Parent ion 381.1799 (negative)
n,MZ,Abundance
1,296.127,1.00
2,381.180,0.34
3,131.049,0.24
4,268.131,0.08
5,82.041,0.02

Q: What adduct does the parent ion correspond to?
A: [M-H]-
Q: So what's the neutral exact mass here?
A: 382.1866
Q: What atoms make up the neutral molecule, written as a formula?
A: C18H22N8O2
Q: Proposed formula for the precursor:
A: C18H21N8O2-
Q: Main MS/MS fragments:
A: 296.127 C14H14N7O-; 268.131 C13H14N7-
Q: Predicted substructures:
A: tertiary amine; urea; benzene ring
Q: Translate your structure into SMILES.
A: CC(C)NC(=O)Nc1ccc(-c2noc(C3Cn4cnnc4CN3C)n2)cc1
Q: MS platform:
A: Bruker timsTOF Pro 2
Q: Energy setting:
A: 20 eV
Q: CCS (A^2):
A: 212.8
